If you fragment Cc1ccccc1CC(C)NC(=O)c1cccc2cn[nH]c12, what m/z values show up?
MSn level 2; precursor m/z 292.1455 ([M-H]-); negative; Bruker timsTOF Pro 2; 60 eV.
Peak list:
90.034 / 4, 105.071 / 29 (C8H9-), 115.031 / 18 (C7H3N2-), 116.039 / 13 (C7H4N2-), 117.045 / 100 (C7H5N2-), 142.039 / 21, 159.057 / 11 (C9H7N2O-)
Collision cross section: 174.6
